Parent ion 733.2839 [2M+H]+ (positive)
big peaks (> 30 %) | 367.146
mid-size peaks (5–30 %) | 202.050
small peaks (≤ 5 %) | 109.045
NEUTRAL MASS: 366.1380
FORMULA: C21H19FN2O3
PRECURSOR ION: C42H39F2N4O6+
SMILES: C=CCN(Cc1ccccc1F)C(=O)c1ccc(N2C(=O)CCC2=O)cc1
NAME: 4-(2,5-dioxopyrrolidin-1-yl)-N-[(2-fluorophenyl)methyl]-N-(prop-2-en-1-yl)benzamide
INSTRUMENT: Bruker timsTOF Pro 2
COLLISION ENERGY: 40 eV
CCS: 268.1
